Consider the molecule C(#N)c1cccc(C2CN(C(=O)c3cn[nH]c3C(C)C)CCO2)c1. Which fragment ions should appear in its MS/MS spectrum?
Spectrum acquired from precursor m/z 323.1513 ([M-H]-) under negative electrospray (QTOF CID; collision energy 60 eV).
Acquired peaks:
109.078 (999), 102.035 (818), 141.045 (540), 93.046 (516), 121.040 (307), 94.054 (285), 134.072 (219), 157.077 (144), 135.056 (108), 130.029 (78), 108.033 (74), 155.062 (68)
